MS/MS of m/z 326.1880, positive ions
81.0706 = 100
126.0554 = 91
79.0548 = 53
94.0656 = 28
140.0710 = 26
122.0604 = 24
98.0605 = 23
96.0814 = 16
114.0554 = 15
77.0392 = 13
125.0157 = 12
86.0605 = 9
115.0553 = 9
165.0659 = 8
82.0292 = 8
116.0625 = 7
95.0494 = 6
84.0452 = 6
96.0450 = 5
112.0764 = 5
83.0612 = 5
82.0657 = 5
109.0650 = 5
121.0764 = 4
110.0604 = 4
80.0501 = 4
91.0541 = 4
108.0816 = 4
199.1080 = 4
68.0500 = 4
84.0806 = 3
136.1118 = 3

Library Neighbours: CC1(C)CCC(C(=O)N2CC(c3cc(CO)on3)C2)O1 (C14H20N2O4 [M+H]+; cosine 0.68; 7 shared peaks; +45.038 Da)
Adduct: [M+H]+
Formula: C16H24FN3O3
Precursor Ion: C16H25FN3O3+
Smiles: CNC(=O)C1CC(=O)N(C2CN(C(=O)C3(F)CCCCC3)C2)C1
Name: 1-[1-(1-fluorocyclohexanecarbonyl)azetidin-3-yl]-N-methyl-5-oxopyrrolidine-3-carboxamide
Instrument: Bruker timsTOF Pro 2
Collision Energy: 60 eV
Ccs: 174.8
